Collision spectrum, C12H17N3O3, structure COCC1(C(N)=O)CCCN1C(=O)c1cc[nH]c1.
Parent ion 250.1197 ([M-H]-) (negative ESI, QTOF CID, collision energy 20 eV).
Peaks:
+++ (30-100%)	157.099 / 250.120
++ (5-30%)	110.025 / 183.078 / 188.084
+ (0-5%)	66.035 / 91.029 / 160.051 / 232.109
Ion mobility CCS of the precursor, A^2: 156.7
